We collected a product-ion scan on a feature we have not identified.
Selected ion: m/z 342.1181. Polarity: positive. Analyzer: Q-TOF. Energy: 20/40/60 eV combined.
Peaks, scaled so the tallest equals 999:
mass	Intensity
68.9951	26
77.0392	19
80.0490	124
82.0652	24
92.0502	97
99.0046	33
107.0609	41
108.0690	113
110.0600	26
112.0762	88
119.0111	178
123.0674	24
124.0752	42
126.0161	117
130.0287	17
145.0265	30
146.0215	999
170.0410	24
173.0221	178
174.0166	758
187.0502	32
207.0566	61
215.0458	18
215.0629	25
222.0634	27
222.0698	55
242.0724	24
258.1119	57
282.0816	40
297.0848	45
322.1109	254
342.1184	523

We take [M+H]+, so the intact neutral weighs 342.1181 - 1.0073 = 341.1108 Da.
Accurate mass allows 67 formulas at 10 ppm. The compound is C14H14F3N5O2 (+2.5 ppm, 9 rings plus double bonds).
MS2 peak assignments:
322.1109 C14H14F2N5O2+, loss of hydrogen fluoride (FH)
174.0166 C7H3F3NO+, loss of C7H12N4O
146.0215 C6H3F3N+, loss of C8H12N4O2
112.0762 C6H10NO+, loss of C8H5F3N4O
80.0490 C5H6N+, loss of C9H9F3N4O2
Fragment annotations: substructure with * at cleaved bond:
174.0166 *C(=O)c1ccncc1C(F)(F)F
146.0215 *c1ccncc1C(F)(F)F
80.0490 *c1ccncc1*
Record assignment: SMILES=COC1CN(C(=O)c2ccncc2C(F)(F)F)CC1c1c[nH]nn1; formula=C14H14F3N5O2
